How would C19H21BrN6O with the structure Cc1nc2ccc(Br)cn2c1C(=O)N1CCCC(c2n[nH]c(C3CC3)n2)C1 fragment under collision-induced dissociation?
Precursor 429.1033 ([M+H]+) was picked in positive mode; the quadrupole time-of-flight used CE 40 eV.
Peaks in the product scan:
strong (>30%): 219.125 [C11H15N4O+] 236.967 [C9H6BrN2O+]
medium (5-30%): 174.103 [C10H12N3+] 176.119 [C10H14N3+] 202.098 [C11H12N3O+] 210.987 [C8H8BrN2+]
weak (<5%): 162.102 [C9H12N3+] 208.972 [C8H6BrN2+]
Collision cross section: 189.5
